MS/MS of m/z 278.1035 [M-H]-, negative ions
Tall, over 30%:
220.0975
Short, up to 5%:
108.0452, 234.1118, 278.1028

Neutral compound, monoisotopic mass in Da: 279.1107
Possible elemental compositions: C14H17NO5 (+0.4 ppm), C7H14F5N5O (-3.9 ppm), C18H17NS (+9.3 ppm), C10H18F5NS (+9.9 ppm); 19 CHNOPSFCl formulas within 10 ppm
Elemental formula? C14H17NO5
Which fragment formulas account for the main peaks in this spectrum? 220.0975 C12H14NO3-; 108.0452 C6H6NO-
Assigned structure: c1(NC(=O)C2CC(OC)C2)cccc(OCC(=O)O)c1
Name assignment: 2-[3-(3-methoxycyclobutaneamido)phenoxy]acetic acid
Which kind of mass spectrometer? Bruker timsTOF Pro 2
Collision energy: 20 eV
Collision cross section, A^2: 177.6
